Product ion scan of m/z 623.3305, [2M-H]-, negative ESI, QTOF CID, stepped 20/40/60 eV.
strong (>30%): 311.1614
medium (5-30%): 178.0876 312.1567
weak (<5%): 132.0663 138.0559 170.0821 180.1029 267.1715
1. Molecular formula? C15H24N2O5
2. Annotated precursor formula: C30H47N4O10-
3. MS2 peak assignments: 311.1614 C15H23N2O5-, 178.0876 C10H12NO2-, 170.0821 C8H12NO3-, 138.0559 C7H8NO2-, 132.0663 C5H10NO3-
4. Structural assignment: COCCN(CC(=O)O)C(=O)C1CC(=O)N(C2CCCC2)C1
